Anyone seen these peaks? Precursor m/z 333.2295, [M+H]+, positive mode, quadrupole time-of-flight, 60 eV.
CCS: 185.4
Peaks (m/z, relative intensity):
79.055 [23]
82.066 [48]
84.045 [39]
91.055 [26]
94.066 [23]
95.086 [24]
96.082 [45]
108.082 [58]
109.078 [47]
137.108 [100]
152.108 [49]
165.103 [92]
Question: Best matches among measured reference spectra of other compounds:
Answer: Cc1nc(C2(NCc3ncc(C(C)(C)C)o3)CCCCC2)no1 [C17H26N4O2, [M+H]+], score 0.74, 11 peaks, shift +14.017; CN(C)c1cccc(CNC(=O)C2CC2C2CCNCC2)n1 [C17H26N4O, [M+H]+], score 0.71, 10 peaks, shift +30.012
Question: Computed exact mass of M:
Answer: 332.2212
Question: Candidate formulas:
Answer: C18H28N4O2 (+3.0 ppm), C13H28F4N4O (+6.9 ppm), C11H25FN10O (+7.6 ppm); 14 CHNOPSFCl formulas within 10 ppm
Question: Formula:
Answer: C18H28N4O2
Question: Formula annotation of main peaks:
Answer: 165.103 C9H13N2O+, 152.108 C9H14NO+, 137.108 C8H13N2+, 109.078 C6H9N2+, 108.082 C7H10N+, 96.082 C6H10N+, 84.045 C4H6NO+, 82.066 C5H8N+
Question: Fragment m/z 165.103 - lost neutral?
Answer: C9H16N2O
Question: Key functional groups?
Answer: amide, secondary amine, piperidine
Question: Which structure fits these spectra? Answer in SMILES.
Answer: C(C)c1n[nH]c(=O)c(CNC(=O)C2CC2C2CCNCC2)c1CC
